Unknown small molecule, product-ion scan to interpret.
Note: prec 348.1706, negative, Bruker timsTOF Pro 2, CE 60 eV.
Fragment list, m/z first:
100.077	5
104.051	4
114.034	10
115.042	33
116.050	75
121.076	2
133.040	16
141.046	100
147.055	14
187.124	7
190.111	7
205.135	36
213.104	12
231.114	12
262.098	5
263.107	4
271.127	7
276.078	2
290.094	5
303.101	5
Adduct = [M-H]-
Fragments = 231.114 C13H15N2O2-; 213.104 C13H13N2O-; 205.135 C12H17N2O-; 147.055 C8H7N2O-; 141.046 C9H5N2-; 116.050 C8H6N-; 115.042 C8H5N-; 114.034 C8H4N-
Formula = C21H23N3O2
Rdbe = 12
Smiles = Cc1ccc(NC(=O)c2cccc3cc[nH]c23)cc1NC(=O)C(C)(C)C
Name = N-[3-(2,2-dimethylpropanamido)-4-methylphenyl]-1H-indole-7-carboxamide
